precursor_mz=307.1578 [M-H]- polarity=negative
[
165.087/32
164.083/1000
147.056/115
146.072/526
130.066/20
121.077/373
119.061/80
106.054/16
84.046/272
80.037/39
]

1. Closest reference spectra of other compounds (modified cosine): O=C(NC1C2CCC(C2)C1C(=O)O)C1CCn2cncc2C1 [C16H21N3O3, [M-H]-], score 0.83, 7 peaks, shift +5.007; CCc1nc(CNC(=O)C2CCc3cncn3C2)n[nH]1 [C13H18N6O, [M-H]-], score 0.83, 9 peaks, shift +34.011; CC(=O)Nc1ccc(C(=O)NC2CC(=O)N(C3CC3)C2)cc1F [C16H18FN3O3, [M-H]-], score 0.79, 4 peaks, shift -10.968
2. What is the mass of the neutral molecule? 308.1637
3. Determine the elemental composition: C18H20N4O
4. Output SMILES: Cc1cc2cc(CNC(=O)C3CCn4cncc4C3)ccc2[nH]1
5. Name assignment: N-[(2-methyl-1H-indol-5-yl)methyl]-5H,6H,7H,8H-imidazo[1,5-a]pyridine-7-carboxamide
6. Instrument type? Bruker timsTOF Pro 2
7. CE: 40 eV
8. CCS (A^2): 183.8
